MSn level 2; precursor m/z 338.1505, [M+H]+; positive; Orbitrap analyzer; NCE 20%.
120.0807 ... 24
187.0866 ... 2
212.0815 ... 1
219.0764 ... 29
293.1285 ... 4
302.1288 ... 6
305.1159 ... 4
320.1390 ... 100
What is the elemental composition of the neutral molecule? C19H19N3O3. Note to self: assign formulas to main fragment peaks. 320.1390 C19H18N3O2+; 305.1159 C18H15N3O2+; 302.1288 C19H16N3O+; 120.0807 C8H10N+. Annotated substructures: amide, alcohol, methoxy, benzene ring, pyrazole. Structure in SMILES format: COc1cccc(-c2cc(C(=O)Nc3cc(CO)ccc3C)[nH]n2)c1.
